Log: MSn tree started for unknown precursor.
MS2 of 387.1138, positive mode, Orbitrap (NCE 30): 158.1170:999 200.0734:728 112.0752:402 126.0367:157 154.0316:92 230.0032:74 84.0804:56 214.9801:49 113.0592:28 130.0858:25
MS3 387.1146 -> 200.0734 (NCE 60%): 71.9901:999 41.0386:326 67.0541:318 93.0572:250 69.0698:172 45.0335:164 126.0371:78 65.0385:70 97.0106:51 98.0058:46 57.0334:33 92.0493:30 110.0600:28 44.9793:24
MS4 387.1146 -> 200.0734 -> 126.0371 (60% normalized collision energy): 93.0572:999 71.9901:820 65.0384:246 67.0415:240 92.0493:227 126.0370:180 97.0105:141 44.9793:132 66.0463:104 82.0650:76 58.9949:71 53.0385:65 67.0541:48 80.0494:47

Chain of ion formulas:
C17H24ClN2O4S+ -(C8H10ClNO2)-> C9H14NO2S+ -(C3H6O2)-> C6H8NS+
{"adduct": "[M+H]+", "formula": "C17H23ClN2O4S", "smiles": "CCOC(=O)C1CCN(C(=S)Nc2cc(OC)c(Cl)cc2OC)CC1", "name": "ethyl 1-[(4-chloro-2,5-dimethoxyphenyl)carbamothioyl]piperidine-4-carboxylate"}
